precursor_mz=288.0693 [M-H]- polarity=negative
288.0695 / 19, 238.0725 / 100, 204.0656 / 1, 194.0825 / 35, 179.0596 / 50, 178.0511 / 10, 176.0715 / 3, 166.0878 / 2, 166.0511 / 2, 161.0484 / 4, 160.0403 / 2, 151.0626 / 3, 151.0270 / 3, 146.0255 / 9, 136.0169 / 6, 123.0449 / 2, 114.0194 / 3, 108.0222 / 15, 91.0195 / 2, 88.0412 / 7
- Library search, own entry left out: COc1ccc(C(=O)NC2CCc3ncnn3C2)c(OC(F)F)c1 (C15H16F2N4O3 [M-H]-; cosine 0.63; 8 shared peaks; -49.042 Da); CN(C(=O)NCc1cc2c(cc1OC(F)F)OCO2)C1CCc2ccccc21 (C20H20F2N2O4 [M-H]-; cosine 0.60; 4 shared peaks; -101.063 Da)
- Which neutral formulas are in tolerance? C12H13F2NO5 (+1.4 ppm), C11H11N7OS (+6.9 ppm), C18H11NO3 (+9.3 ppm); 38 CHNOPSFCl formulas within 10 ppm
- Empirical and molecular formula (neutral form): C12H13F2NO5
- Formula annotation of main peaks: 238.0725 C11H12NO5-, 194.0825 C10H12NO3-, 178.0511 C9H8NO3-, 161.0484 C9H7NO2-, 88.0412 C3H6NO2-
- Candidate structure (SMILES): COc1cccc(C(=O)NC(C)C(=O)O)c1OC(F)F
- Which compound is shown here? (2R)-2-{[2-(difluoromethoxy)-3-methoxyphenyl]formamido}propanoic acid
- MS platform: Bruker timsTOF Pro 2
- Which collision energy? 20/40/60 eV combined
- Collision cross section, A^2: 164.7
